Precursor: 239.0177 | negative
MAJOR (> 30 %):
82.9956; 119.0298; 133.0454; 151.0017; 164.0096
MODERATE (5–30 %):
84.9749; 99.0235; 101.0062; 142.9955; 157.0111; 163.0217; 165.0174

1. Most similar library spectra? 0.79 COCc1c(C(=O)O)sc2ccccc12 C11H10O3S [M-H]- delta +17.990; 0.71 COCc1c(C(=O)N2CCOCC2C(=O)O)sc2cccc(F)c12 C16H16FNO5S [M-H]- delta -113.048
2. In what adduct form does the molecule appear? [M-H]-
3. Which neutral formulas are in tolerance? C5H10FN4O2PS (+1.5 ppm), C9H11F3S2 (-1.9 ppm), C11H9FO3S (-2.8 ppm), C6H12N2O4S2 (+4.7 ppm); 12 CHNOPSFCl formulas within 5 ppm
4. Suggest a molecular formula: C11H9FO3S
5. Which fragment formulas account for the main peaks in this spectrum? 165.0174 C9H6FS-; 164.0096 C9H5FS-; 163.0217 C9H7OS-; 157.0111 C10H5S-; 151.0017 C8H4FS-
6. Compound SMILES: COCc1c(C(=O)O)sc2cccc(F)c12
7. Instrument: Orbitrap ID-X
8. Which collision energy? 60% (normalized)
